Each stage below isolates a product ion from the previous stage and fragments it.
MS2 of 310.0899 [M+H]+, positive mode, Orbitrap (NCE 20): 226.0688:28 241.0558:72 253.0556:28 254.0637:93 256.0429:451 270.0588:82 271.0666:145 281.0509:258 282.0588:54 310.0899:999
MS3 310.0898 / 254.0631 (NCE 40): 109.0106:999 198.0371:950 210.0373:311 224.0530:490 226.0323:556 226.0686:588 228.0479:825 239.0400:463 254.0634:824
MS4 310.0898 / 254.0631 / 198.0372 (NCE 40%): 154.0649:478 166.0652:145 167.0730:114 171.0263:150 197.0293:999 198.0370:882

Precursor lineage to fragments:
C18H16NO2S+, minus C3H4O gives C15H12NOS+, minus C3H4O gives C12H8NS+
MolecularFormula: C18H15NO2S. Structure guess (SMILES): C#CCOc1ccc(-c2nc3ccccc3s2)cc1OCC.
